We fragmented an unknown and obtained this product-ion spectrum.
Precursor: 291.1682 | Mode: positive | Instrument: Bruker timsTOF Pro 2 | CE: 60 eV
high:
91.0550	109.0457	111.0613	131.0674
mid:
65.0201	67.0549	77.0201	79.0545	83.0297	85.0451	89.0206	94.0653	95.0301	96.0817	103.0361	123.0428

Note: [M+H]+ assumed; M = 291.1682 - 1.0073 = 290.1609 Da.
Mass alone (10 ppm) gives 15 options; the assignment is C14H21F3N2O, error +1.1 ppm, RDBE 4.
Reading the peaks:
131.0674 C7H9F2+, loss of C7H13FN2O
103.0361 C5H5F2+, loss of C9H17FN2O
96.0817 C6H10N+, loss of C8H12F3NO
77.0201 C3H3F2+, loss of C11H19FN2O
67.0549 C5H7+, loss of C9H15F3N2O
Substructures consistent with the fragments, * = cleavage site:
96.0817 *C1CC2(C1)CC2N
Identified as N-{1-aminospiro[2.3]hexan-5-yl}-1-(trifluoromethyl)cyclohexane-1-carboxamide (C14H21F3N2O); SMILES: NC1CC12CC(NC(=O)C1(C(F)(F)F)CCCCC1)C2
